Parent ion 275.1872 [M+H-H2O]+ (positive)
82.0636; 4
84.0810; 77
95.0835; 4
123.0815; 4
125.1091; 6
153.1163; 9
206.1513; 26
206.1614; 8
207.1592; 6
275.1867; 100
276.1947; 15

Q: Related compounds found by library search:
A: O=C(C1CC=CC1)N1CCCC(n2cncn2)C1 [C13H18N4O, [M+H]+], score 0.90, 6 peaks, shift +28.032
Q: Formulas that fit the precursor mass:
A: C15H24N4O2 (+1.9 ppm), C15H32OS2 (+3.5 ppm), C10H25ClN8 (+4.9 ppm); 10 CHNOPSFCl formulas within 10 ppm
Q: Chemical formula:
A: C15H24N4O2
Q: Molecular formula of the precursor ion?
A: C15H23N4O+
Q: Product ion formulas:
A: 207.1592 C11H19N4+, 84.0810 C5H10N+, 82.0636 C5H8N+
Q: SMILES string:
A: O=C(CC1CCCCC1O)N1CCCC(n2ccnn2)C1
Q: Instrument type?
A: Bruker timsTOF Pro 2
Q: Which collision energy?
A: 20 eV
Q: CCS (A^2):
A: 161.2
